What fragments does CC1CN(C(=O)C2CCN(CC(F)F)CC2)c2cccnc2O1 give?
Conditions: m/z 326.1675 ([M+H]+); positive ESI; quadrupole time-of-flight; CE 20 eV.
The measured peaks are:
productMz:326.1676 relInt:0.88, productMz:176.0890 relInt:1.00, productMz:151.0874 relInt:0.10, productMz:148.0935 relInt:0.06
CCS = 173.8
